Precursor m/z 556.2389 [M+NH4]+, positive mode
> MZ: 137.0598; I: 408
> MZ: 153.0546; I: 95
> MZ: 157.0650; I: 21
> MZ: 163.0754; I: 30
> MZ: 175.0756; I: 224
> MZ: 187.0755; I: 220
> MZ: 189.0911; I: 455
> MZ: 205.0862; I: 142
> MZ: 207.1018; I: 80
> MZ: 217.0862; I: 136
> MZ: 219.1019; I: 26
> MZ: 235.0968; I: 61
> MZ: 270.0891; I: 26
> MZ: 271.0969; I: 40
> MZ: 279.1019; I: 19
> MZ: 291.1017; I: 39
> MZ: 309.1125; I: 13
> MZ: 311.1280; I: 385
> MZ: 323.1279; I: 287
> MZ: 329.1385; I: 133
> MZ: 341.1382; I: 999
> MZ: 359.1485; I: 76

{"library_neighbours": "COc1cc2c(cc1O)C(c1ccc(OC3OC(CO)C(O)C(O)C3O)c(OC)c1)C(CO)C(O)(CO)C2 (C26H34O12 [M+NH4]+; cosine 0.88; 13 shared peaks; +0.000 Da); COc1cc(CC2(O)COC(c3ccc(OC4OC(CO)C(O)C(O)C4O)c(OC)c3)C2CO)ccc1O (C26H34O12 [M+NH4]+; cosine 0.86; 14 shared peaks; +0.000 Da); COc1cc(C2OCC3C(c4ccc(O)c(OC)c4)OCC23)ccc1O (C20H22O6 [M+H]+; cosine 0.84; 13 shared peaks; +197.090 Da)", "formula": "C26H34O12", "class": "Lignan glycosides", "np_class": "Shikimates and Phenylpropanoids / Lignans", "name": "challenge-125", "smiles": "C1(c2ccc(OC3OC(CO)C(O)C(O)C3O)c(OC)c2)OCC(C(O)c2ccc(O)c(OC)c2)C1CO", "instrument": "Orbitrap ID-X", "collision_energy": "20% (normalized)"}
